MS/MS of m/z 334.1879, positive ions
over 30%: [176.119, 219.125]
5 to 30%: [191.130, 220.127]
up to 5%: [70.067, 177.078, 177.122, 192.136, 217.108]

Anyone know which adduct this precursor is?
[M+H]+
What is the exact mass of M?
333.1801
Which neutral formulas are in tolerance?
C16H23N5O3 (+1.6 ppm), C14H25F2N5S (+2.3 ppm), C15H28ClN3O3 (-3.9 ppm), C16H23F4N3 (-6.6 ppm), C16H26ClF2N3 (+6.9 ppm); 23 CHNOPSFCl formulas within 10 ppm
Molecular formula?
C16H23N5O3
Deduced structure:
Cc1cc(CNC(=O)N2CCC(C(=O)O)C2)nc(N2CCCC2)n1
Instrument:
Bruker timsTOF Pro 2
Collision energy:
40 eV
Collision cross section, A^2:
181.9
